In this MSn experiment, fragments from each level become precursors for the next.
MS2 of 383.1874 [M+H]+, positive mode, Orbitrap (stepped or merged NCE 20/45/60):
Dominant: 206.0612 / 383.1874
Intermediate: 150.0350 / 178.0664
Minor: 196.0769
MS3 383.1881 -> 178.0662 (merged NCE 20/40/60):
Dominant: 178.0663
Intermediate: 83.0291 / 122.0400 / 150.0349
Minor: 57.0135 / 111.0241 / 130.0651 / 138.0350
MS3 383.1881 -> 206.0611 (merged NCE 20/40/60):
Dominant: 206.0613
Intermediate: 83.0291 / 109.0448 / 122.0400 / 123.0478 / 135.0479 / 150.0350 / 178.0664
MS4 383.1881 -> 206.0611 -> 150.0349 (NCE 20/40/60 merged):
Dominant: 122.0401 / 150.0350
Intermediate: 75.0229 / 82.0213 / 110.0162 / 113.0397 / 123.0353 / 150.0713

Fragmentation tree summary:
C21H24FN4O2+ -(C11H15N3O)-> C10H9FNO+
C21H24FN4O2+ -(C10H15N3)-> C11H9FNO2+ -(C3H4O)-> C8H5FNO+
Question: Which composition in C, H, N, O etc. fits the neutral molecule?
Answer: C21H23FN4O2
Question: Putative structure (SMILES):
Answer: Cc1ccncc1N1CCN(C(=O)c2cc(N3CCCC3=O)ccc2F)CC1
